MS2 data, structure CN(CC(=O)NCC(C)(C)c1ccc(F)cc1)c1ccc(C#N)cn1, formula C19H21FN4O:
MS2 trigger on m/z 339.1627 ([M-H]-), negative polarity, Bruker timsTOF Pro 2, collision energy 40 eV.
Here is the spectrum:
# Large
103.031,132.057
# Medium
131.049,146.073,157.028
# Small
117.046,172.052
